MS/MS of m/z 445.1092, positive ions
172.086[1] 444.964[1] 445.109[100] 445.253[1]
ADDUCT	[M+H]+
NEUTRAL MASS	444.1023
CANDIDATE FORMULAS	C21H21ClN4O3S (-0.8 ppm), C20H13FN10S (-2.3 ppm), C11H22ClFN10O2S2 (-4.9 ppm), C17H23Cl2N6O2P (+5.0 ppm); 168 CHNOPSFCl formulas within 5 ppm
FORMULA	C21H21ClN4O3S
GROUPS	methoxy; sulfonamide; benzene ring; piperazine; aryl chloride
SMILES	COc1ccc(Cl)cc1S(=O)(=O)N1CCN(c2ccc(-c3ccccc3)nn2)CC1
INSTRUMENT	Orbitrap ID-X
COLLISION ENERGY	NCE 20
